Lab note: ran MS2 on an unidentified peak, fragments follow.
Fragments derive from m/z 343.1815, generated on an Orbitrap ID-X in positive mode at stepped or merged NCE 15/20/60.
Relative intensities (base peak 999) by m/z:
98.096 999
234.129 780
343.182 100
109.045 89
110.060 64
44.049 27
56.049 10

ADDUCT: [M+H]+
NEUTRAL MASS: 342.1744
PRECURSOR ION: C20H24FN2O2+
FRAGMENTS: 234.129 C14H17FNO+; 110.060 C6H8NO+; 109.045 C7H6F+; 98.096 C6H12N+
DIAGNOSTIC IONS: 109.045 = fluorobenzyl
FORMULA: C20H23FN2O2
RDBE: 10
GROUPS: amide; benzene ring; pyridine; piperidine; aryl fluoride
SMILES: Cc1cccnc1OCC1CCN(C(=O)Cc2ccc(F)cc2)CC1
